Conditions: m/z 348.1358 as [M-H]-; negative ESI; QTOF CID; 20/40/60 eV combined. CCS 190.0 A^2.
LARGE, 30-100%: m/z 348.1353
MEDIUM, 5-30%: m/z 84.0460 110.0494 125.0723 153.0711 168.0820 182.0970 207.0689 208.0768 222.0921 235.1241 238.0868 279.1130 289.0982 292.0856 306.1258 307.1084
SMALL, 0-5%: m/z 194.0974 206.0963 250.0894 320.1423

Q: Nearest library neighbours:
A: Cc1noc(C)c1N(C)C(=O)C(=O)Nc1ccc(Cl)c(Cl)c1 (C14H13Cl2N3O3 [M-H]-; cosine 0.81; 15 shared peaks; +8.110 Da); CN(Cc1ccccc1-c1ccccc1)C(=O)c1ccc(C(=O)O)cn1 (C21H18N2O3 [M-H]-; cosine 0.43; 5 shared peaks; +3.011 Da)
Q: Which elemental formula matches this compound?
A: C20H19N3O3
Q: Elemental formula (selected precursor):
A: C20H18N3O3-
Q: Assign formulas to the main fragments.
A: 238.0868 C15H12NO2-, 207.0689 C14H9NO-, 168.0820 C12H10N-, 153.0711 C12H9-, 110.0494 C5H6N2O-
Q: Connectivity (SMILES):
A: Cc1noc(C)c1N(C)C(=O)C(=O)Nc1ccc(-c2ccccc2)cc1
